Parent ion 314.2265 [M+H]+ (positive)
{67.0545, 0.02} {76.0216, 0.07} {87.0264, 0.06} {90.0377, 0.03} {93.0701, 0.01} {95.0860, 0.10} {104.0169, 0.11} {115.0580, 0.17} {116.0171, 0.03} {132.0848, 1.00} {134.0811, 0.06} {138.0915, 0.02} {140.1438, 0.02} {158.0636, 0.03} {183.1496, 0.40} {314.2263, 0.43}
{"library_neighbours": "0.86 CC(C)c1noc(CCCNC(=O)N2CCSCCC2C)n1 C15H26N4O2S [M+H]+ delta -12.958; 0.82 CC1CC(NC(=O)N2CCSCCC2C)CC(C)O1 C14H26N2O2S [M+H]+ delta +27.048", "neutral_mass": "313.2188", "formula": "C16H31N3OS", "groups": "tertiary amine; urea; thioether", "smiles": "CC1CCSCCN1C(=O)NC1CCC(CN(C)C)CC1", "instrument": "Bruker timsTOF Pro 2", "collision_energy": "20/40/60 eV combined", "ccs": "190.0"}
